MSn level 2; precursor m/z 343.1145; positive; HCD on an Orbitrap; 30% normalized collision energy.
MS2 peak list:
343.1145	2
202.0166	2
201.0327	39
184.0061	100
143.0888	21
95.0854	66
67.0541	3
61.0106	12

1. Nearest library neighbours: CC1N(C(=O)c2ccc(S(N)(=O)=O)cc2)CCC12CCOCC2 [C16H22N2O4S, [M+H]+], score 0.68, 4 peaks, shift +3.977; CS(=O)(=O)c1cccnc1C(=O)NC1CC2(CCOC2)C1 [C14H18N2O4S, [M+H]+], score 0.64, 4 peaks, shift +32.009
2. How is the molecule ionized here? [M+H]+
3. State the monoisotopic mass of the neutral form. 342.1072
4. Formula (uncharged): C15H22N2O3S2
5. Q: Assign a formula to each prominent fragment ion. 201.0327 C7H9N2O3S+; 184.0061 C7H6NO3S+; 143.0888 C8H15S+; 95.0854 C7H11+; 61.0106 C2H5S+
6. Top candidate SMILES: CSCC1CCC(NC(=O)c2ncccc2S(C)(=O)=O)CC1
